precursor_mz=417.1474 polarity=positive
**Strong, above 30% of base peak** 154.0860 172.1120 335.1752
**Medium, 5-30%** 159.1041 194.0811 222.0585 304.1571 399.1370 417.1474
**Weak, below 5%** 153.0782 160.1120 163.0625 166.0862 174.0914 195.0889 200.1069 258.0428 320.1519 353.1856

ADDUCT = [M+H]+
CANDIDATE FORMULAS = C21H24N2O5S (-1.1 ppm), C14H27ClF2N6S2 (+1.4 ppm), C12H23F2N6O6P (+4.0 ppm); 95 CHNOPSFCl formulas within 5 ppm
FORMULA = C21H24N2O5S
PRECURSOR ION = C21H25N2O5S+
FRAGMENTS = 194.0811 C10H12NO3+; 159.1041 C11H13N+; 154.0860 C8H12NO2+
GROUPS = amide, sulfone, methoxy, benzene ring, indole
SMILES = c1ccc2c(S(=O)(=O)CC(=O)Nc3ccc(OC)cc3OC)cn(CCC)c2c1
INSTRUMENT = Orbitrap ID-X
COLLISION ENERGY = 20% (normalized)
